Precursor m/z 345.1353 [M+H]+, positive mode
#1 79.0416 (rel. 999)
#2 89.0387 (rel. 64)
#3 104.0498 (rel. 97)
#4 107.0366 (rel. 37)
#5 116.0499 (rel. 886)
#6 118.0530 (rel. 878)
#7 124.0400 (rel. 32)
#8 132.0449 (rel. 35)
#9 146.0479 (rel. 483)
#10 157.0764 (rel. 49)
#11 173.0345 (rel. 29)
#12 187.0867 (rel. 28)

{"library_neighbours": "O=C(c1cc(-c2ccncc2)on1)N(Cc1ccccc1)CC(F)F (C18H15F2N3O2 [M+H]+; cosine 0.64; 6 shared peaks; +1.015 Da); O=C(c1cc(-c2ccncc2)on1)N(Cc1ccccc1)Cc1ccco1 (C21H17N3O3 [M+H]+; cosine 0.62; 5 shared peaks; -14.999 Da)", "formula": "C20H16N4O2", "fragments": "157.0764 C10H9N2+; 146.0479 C8H6N2O+; 118.0530 C7H6N2+; 116.0499 C8H6N+; 104.0498 C7H6N+; 89.0387 C7H5+; 79.0416 C5H5N+", "rdbe": "15", "smiles": "C=CCN(Cc1cccc(C#N)c1)C(=O)c1cc(-c2ccncc2)on1", "instrument": "Bruker timsTOF Pro 2", "collision_energy": "40 eV", "ccs": "183.0"}
